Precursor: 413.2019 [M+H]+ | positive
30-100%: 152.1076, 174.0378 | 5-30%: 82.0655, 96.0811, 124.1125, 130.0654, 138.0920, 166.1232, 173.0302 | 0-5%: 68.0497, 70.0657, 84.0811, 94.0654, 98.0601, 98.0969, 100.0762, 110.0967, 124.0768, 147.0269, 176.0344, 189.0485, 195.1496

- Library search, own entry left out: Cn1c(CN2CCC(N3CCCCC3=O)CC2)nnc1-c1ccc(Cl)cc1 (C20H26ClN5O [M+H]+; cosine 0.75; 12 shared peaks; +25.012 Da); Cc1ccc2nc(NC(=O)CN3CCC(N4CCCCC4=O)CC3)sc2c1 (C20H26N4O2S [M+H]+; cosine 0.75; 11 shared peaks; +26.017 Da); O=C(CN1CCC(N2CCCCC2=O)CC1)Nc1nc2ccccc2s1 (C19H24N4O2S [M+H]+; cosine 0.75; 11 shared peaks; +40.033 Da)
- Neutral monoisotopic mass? 412.1933
- Formula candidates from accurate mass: C19H29FN4O3S (+0.4 ppm), C20H33N2O3PS (-0.8 ppm), C22H28N4O2S (+3.2 ppm), C21H30ClFN2O3 (+4.2 ppm); 107 CHNOPSFCl formulas within 10 ppm
- Predicted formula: C22H28N4O2S
- Molecular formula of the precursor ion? C22H29N4O2S+
- Identify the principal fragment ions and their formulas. 174.0378 C10H8NS+, 173.0302 C10H7NS+, 152.1076 C9H14NO+, 96.0811 C6H10N+, 82.0655 C5H8N+
- Structure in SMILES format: O=C(CN1CCC(N2CCCCC2=O)CC1)NC(c1ccccc1)c1nccs1
- Instrument: Bruker timsTOF Pro 2
- Collision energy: 60 eV
- Collision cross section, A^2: 206.4
